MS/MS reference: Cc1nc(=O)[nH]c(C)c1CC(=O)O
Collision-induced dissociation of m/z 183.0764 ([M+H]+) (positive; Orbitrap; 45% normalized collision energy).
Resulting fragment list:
{42.034, 12%}
{68.049, 18%}
{70.065, 12%}
{94.065, 20%}
{95.060, 14%}
{96.044, 16%}
{109.076, 10%}
{112.075, 25%}
{124.063, 7%}
{137.071, 100%}
{138.079, 33%}
{183.077, 15%}
